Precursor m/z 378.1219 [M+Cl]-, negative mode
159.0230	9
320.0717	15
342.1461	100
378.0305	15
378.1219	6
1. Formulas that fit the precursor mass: C10H25N5O6S (-0.2 ppm), C13H30ClN3OS2 (+1.8 ppm), C18H21N3O4 (-2.1 ppm), C11H18FN9O3 (+2.4 ppm), C12H26ClN3O6 (+4.3 ppm); 25 CHNOPSFCl formulas within 5 ppm
2. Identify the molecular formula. C18H21N3O4
3. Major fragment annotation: 342.1461 C18H20N3O4-
4. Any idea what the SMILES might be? O=C(CN1C(=O)NC2(CCCC2)C1=O)NC1c2ccccc2CC1O
5. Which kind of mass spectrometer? Orbitrap ID-X
6. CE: 15% (normalized)
